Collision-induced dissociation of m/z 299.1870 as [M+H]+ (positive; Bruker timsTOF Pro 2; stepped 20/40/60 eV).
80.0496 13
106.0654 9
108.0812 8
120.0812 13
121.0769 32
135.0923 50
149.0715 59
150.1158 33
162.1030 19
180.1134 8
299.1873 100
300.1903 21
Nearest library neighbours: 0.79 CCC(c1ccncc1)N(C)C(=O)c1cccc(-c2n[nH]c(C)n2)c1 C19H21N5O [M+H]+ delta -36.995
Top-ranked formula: C17H22N4O
Identify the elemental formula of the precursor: C17H23N4O+
Assigned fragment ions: 150.1158 C9H14N2+, 149.0715 C8H9N2O+, 135.0923 C8H11N2+
Sum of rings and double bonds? 9
SMILES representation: CCC(c1ccncc1)N(C)C(=O)c1cc2n(n1)CCCC2
